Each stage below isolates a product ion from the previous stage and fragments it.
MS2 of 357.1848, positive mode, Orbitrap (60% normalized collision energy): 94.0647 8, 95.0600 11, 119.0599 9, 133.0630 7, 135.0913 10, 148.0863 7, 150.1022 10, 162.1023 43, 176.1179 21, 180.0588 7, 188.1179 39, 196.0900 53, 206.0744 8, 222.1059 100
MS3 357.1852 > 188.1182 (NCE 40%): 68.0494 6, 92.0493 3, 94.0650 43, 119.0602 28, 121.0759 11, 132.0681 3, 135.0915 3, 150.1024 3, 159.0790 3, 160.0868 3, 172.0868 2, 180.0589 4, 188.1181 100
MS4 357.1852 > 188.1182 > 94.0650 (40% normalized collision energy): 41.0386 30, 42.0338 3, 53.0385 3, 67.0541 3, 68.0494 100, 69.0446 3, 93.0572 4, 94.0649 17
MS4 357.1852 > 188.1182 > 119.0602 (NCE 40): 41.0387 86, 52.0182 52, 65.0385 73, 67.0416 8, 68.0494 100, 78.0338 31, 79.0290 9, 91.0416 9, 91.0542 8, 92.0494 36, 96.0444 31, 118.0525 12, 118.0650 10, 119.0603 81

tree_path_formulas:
C18H25N6S+ -(C7H11N3S)-> C11H14N3+ -(C4H7N)-> C7H7N2+
Adduct: [M+H]+
Formula: C18H24N6S
Smiles: CSc1nc(C)c(C)c(N2CCN(c3ccnc(C4CC4)n3)CC2)n1
